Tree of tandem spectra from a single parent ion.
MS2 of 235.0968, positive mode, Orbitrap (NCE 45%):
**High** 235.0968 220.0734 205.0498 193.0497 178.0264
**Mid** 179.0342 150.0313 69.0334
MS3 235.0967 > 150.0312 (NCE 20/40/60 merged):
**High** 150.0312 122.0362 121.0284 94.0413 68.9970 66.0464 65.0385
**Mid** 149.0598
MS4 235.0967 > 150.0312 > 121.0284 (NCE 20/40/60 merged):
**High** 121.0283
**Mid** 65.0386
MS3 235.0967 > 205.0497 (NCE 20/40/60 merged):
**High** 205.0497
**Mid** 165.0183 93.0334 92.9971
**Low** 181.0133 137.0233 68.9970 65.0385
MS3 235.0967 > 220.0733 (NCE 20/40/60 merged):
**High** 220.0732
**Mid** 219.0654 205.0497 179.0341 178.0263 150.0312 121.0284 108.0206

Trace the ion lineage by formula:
C13H15O4+ -(C5H9O)-> C8H6O3+ -(CHO)-> C7H5O2+
C13H15O4+ -(C2H6)-> C11H9O4+
C13H15O4+ -(CH3)-> C12H12O4+
Which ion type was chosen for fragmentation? [M+H]+
Elemental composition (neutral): C13H14O4
Can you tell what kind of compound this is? Organoheterocyclic compounds > Benzopyrans > 1-benzopyrans
Q: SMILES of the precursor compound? c1c2c(c3c(c1OC)C(=O)CC(C)O3)CCO2
Annotated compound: Antibiotic LL-D253gamma
